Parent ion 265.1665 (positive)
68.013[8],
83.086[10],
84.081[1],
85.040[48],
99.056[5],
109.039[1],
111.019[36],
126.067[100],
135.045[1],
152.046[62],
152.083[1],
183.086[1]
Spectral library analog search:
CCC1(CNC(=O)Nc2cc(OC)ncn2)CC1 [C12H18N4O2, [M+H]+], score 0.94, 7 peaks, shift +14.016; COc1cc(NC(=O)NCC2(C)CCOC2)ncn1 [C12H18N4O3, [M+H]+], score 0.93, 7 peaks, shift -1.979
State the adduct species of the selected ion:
[M+H]+
Candidate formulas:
C13H20N4O2 (+2.3 ppm), C12H25ClN2O2 (-4.7 ppm), C12H24O6 (+7.3 ppm); 7 CHNOPSFCl formulas within 10 ppm
Determine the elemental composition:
C13H20N4O2
SMILES:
N(C(=O)N(C)C(C)C1(C)CC1)c1cc(OC)ncn1
Which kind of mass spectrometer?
Bruker timsTOF Pro 2
Energy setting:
40 eV
CCS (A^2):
160.6
